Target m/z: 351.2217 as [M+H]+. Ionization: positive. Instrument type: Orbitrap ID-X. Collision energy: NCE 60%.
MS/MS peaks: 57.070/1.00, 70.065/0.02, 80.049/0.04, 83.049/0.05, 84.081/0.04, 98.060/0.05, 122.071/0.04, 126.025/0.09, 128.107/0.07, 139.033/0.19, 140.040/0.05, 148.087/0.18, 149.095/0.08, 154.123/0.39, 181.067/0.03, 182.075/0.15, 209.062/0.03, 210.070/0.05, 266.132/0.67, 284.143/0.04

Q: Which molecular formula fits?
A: C18H30N4OS
Q: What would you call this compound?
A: 2,2-DIMETHYL-1-(4-{4-[(PIPERIDIN-1-YL)METHYL]-1,3-THIAZOL-2-YL}PIPERAZIN-1-YL)PROPAN-1-ONE
Q: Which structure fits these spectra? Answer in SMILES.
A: C1CN(c2nc(CN3CCCCC3)cs2)CCN1C(=O)C(C)(C)C
